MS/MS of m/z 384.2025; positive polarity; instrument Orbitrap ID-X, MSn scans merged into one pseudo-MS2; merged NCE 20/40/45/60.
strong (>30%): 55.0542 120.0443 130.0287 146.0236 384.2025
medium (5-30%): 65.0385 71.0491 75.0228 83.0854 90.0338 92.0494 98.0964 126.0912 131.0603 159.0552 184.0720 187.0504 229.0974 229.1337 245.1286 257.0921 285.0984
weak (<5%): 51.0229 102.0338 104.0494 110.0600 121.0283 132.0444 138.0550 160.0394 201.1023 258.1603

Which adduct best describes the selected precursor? [M+H]+
Note: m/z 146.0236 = C8H4NO2+
What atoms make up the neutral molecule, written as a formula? C20H25N5O3
Structure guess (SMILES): O=C(Nc1ccc(C(=O)N2CCCCCC2)cc1)c1cn(C2CCOC2)nn1
